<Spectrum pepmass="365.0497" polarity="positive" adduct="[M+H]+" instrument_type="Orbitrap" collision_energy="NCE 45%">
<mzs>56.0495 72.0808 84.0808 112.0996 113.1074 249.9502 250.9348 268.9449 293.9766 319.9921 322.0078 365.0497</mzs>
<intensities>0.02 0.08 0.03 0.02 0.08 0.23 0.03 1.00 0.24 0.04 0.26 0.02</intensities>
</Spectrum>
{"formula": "C16H17BrN2O3", "smiles": "CCN1CCN(C(=O)c2cc3cc(Br)ccc3oc2=O)CC1"}
